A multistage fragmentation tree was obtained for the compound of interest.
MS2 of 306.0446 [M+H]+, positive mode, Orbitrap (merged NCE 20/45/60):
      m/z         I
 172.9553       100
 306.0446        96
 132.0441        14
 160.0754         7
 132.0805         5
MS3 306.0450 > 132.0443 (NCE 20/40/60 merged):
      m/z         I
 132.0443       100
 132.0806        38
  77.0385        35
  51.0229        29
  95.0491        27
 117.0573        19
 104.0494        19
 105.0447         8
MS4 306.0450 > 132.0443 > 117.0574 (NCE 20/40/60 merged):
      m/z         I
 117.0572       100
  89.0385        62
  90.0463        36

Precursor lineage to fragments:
C16H14Cl2NO+ -(C8H8Cl2)-> C8H6NO+
Q: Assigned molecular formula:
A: C16H13Cl2NO
Q: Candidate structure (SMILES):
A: O=C(c1c(Cl)cccc1Cl)N1CCCc2ccccc21
